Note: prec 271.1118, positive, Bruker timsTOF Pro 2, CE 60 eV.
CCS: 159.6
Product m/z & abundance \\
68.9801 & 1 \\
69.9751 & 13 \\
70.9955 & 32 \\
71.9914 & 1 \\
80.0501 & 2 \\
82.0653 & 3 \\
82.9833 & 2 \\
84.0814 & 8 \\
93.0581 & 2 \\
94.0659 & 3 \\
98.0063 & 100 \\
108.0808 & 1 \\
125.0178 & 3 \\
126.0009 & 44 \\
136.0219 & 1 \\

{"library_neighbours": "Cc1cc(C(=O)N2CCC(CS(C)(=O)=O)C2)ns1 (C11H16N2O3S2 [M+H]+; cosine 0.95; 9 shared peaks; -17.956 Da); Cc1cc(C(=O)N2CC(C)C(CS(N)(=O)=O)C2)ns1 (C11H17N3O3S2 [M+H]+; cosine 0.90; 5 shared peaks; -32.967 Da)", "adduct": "[M+H]+", "candidate_formulas": "C9H19FN2O4S (-1.6 ppm), C12H18N2O3S (+2.6 ppm), C11H23ClO3S (-4.1 ppm), C11H21Cl2FN2 (-7.6 ppm); 28 CHNOPSFCl formulas within 10 ppm", "formula": "C12H18N2O3S", "rdbe": "5", "name": "[6,6-dimethyl-4-(5-methyl-1,2-thiazole-3-carbonyl)morpholin-2-yl]methanol", "smiles": "Cc1cc(C(=O)N2CC(CO)OC(C)(C)C2)ns1"}
